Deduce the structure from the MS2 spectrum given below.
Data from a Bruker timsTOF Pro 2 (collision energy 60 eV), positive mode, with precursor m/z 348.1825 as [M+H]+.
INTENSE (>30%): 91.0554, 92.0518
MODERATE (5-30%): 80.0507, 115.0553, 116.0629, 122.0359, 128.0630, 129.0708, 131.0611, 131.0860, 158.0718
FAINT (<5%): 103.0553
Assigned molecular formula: C20H21N5O. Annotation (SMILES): C(NC(=O)Nc1ccn(Cc2ccncc2)n1)C1CC1c1ccccc1.
